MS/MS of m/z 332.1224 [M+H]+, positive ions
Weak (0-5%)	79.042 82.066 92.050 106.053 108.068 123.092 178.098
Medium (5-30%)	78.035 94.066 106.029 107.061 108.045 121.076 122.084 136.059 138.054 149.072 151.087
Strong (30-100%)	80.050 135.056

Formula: C14H16F3N3O3
Precursor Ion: C14H17F3N3O3+
Fragments: 151.087 C8H11N2O+, 138.054 C5H7F3N+, 123.092 C7H11N2+, 121.076 C7H9N2+, 106.029 C6H4NO+
Smiles: N(C)(C)c1ccc(C(=O)N2CC(C(=O)O)C(C(F)(F)F)C2)cn1
Instrument: Bruker timsTOF Pro 2
Collision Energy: 60 eV
Ccs: 174.8
